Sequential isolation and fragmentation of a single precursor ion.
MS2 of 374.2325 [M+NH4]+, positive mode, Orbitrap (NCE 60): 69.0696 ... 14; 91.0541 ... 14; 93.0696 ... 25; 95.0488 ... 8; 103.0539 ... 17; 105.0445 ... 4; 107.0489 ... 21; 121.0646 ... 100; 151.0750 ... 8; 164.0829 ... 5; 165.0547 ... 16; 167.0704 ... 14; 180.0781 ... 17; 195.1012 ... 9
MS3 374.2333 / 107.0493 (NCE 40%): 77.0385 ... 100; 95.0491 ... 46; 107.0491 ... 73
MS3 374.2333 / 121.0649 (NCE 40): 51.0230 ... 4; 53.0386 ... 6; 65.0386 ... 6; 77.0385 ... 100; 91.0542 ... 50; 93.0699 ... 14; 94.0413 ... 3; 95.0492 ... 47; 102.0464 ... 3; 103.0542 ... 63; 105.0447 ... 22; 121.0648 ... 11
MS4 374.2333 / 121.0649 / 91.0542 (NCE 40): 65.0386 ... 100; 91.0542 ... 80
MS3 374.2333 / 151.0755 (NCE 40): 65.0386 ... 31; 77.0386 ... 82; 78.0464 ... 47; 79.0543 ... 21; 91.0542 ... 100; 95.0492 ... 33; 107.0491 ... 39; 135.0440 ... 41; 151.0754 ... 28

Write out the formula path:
C22H32NO4+, minus C15H25NO3 gives C7H7O+
C22H32NO4+, minus C14H23NO3 gives C8H9O+, minus CH2O gives C7H7+
C22H32NO4+, minus C13H21NO2 gives C9H11O2+
Elemental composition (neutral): C22H28O4
Which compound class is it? Phenylpropanoids and polyketides > Stilbenes
Resolved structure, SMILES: COc1cc(CCc2ccc(OCC=C(C)C)cc2)cc(OC)c1OC
